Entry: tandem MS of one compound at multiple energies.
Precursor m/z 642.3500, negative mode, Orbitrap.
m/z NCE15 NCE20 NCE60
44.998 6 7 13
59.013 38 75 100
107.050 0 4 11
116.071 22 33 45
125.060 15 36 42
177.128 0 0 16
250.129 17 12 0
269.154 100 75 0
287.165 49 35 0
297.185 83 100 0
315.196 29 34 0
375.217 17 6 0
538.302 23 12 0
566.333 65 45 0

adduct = [M+HCOO]-
fragments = 566.333 C30H48NO9-, 538.302 C28H44NO9-, 375.217 C22H31O5-, 315.196 C20H27O3-, 125.060 C7H9O2-, 116.071 C5H10NO2-, 59.013 C2H3O2-, 44.998 CHO2-
formula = C31H51NO10
name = Mycaminosyltylonolide
smiles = CCC1OC(=O)CC(O)C(C)C(OC2OC(C)C(O)C(N(C)C)C2O)C(CC=O)CC(C)C(=O)C=CC(C)=CC1CO
